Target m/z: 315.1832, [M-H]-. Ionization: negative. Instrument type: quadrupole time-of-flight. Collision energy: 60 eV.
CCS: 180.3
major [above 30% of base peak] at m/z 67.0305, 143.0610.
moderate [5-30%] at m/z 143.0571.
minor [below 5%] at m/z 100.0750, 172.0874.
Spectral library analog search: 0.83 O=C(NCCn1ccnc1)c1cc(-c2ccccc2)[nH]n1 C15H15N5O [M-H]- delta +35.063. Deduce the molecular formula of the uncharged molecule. C17H24N4O2. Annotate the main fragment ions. 143.0610 C9H7N2-; 100.0750 C5H10NO-; 67.0305 C3H3N2-. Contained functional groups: alcohol; urea; benzene ring; imidazole. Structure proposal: CCN(CC(C)(C)O)C(=O)NCc1cccc(-n2ccnc2)c1.
